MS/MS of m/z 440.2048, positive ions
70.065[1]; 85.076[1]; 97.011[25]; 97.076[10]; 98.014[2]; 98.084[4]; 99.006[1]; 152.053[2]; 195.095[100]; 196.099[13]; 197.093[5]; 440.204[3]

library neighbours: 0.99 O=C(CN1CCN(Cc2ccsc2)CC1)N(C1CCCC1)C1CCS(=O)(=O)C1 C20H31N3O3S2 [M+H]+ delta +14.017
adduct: [M+H]+
formula: C21H33N3O3S2
smiles: O=C(CN1CCN(Cc2ccsc2)CC1)N(C1CCCCC1)C1CCS(=O)(=O)C1
instrument: Bruker timsTOF Pro 2
collision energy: 40 eV
ccs: 203.8
